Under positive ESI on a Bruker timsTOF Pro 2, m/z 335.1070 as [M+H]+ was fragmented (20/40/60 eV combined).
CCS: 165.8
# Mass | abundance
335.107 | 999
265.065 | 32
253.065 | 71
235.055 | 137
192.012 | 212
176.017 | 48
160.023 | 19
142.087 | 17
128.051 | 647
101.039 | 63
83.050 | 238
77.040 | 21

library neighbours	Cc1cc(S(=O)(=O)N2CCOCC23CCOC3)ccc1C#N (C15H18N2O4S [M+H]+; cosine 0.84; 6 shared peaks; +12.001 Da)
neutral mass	334.0987
candidate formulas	C16H24ClFS2 (+1.6 ppm), C16H18N2O4S (+3.0 ppm), C16H21ClF2OS (+8.2 ppm); 90 CHNOPSFCl formulas within 10 ppm
formula	C16H18N2O4S
fragments	253.065 C11H13N2O3S+; 235.055 C11H11N2O2S+; 192.012 C9H6NO2S+; 128.051 C9H6N+; 83.050 C5H7O+
groups	sulfonamide, benzene ring, pyridine, morpholine
smiles	c1ccc2cccnc2c1S(=O)(=O)N1CCOCC12CCOC2
